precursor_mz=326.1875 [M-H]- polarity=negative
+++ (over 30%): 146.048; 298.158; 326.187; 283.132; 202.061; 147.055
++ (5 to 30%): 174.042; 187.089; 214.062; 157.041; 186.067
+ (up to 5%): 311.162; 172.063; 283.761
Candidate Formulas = C19H25N3O2 (+0.3 ppm), C9H23F2N9O2 (+1.5 ppm), C13H27F2N3O4 (-6.7 ppm), C11H30ClN7S (-7.4 ppm); 27 CHNOPSFCl formulas within 10 ppm
Formula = C19H25N3O2
Fragments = 283.132 C16H17N3O2-, 214.062 C11H8N3O2-, 202.061 C10H8N3O2-, 186.067 C10H8N3O-, 174.042 C9H6N2O2-, 157.041 C9H5N2O-, 147.055 C8H7N2O-, 146.048 C8H6N2O-
Groups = amide; benzene ring; imidazole
Smiles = c1c(C(=O)N(CC2CCCCC2)C2CC2)ccc2[nH]c(=O)n(C)c12
Instrument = Bruker timsTOF Pro 2
Collision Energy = 40 eV
Ccs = 190.2
